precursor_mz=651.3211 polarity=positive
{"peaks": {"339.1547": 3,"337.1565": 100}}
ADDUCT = [2M+Na]+
NEUTRAL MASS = 314.1664
FORMULA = C15H26N2O3S
RDBE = 4
INSTRUMENT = Bruker timsTOF Pro 2
COLLISION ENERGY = 40 eV
CCS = 257.1
